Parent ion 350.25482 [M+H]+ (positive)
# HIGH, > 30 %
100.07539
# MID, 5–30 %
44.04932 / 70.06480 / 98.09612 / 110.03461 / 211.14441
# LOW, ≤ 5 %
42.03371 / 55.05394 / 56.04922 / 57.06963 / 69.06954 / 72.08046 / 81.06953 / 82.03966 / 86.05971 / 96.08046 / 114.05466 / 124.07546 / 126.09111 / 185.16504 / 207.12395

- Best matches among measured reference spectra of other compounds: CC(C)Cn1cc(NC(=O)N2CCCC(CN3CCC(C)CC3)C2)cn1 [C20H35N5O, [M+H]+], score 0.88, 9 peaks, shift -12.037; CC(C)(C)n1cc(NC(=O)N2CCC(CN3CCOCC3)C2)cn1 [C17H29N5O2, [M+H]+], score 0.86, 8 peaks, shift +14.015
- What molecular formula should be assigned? C18H31N5O2
- Best-matching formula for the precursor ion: C18H32N5O2+
- 2D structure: CC(C)(C)n1cc(NC(=O)N2CCCC(CN3CCOCC3)C2)cn1
- Instrument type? Orbitrap ID-X
- CE: NCE 60
